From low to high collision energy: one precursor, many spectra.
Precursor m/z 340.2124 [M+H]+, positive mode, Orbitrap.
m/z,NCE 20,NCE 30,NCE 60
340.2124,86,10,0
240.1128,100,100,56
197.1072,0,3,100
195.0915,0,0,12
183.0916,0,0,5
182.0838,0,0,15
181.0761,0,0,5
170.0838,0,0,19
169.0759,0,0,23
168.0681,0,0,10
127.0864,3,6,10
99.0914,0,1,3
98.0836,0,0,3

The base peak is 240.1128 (C14H14N3O+) when the collision energy is low and 197.1072 (C13H13N2+) when it is high.
1. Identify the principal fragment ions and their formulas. 240.1128 C14H14N3O+; 197.1072 C13H13N2+; 195.0915 C13H11N2+; 182.0838 C12H10N2+; 170.0838 C11H10N2+; 169.0759 C11H9N2+; 168.0681 C11H8N2+
2. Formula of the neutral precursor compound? C19H25N5O
3. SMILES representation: CN1CCN(C(=O)N2CCC(c3ccc4cccnc4n3)CC2)CC1
